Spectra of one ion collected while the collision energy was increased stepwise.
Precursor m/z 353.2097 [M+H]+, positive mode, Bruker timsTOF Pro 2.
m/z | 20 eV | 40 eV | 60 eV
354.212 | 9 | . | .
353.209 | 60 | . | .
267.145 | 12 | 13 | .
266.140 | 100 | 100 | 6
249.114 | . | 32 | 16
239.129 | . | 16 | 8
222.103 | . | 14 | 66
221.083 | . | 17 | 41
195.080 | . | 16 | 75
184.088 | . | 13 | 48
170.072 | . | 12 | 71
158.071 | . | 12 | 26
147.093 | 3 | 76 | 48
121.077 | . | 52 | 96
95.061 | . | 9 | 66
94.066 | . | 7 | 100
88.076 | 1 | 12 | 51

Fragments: 266.140 C15H16N5+; 249.114 C15H13N4+; 239.129 C14H15N4+; 222.103 C14H12N3+; 221.083 C13H9N4+; 184.088 C11H10N3+; 170.072 C10H8N3+; 158.071 C9H8N3+
Formula: C19H24N6O
Smiles: N#Cc1ncccc1N1CCCC(c2[nH]ncc2CN2CCOCC2)C1
